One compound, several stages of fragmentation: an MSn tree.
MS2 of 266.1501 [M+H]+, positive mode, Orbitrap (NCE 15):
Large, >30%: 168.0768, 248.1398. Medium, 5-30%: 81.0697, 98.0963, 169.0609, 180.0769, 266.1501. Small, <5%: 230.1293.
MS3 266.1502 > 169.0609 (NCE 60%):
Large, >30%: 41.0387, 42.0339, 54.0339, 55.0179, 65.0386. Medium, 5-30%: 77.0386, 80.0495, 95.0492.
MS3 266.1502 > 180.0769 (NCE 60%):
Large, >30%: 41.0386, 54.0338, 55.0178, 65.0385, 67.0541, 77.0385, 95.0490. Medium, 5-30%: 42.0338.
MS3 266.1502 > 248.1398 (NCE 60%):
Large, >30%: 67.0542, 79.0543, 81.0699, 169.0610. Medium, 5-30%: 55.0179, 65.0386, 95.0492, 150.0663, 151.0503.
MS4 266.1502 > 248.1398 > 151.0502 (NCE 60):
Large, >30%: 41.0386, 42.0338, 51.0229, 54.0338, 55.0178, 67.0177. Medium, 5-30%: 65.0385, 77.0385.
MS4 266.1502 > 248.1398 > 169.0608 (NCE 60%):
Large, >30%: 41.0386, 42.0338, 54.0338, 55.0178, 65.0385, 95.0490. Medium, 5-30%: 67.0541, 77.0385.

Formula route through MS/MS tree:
C13H20N3O3+ -(C5H10O)-> C8H10N3O2+
C13H20N3O3+ -(H2O)-> C13H18N3O2+ -(C6H11N)-> C7H7N2O2+
Question: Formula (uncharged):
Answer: C13H19N3O3
Question: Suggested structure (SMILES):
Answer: C(NC(=O)c1c(C)c(C)n[nH]c1=O)C1CCCC1O
